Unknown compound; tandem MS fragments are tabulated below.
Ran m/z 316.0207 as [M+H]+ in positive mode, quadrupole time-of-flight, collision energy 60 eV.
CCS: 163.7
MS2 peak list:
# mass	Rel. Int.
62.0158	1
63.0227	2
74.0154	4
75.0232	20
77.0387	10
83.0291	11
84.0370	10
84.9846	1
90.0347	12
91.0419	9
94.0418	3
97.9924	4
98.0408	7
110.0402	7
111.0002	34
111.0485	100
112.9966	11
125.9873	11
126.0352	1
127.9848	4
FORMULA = C13H11ClFNO3S
SMILES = COc1ccc(Cl)cc1S(=O)(=O)Nc1ccccc1F
